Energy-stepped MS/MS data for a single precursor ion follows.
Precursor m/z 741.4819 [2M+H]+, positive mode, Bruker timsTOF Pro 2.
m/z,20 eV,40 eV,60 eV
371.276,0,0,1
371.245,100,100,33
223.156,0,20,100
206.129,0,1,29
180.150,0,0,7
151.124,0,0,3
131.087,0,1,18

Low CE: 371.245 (C21H31N4O2+) most intense. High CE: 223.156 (C11H19N4O+) most intense.
Interpreted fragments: 371.245 C21H31N4O2+; 223.156 C11H19N4O+; 206.129 C11H16N3O+; 131.087 C10H11+
Deduce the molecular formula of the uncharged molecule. C21H30N4O2
Predicted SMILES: CC(C)c1nc2c(n1C)CCN(C(=O)NC(CCCO)c1ccccc1)C2
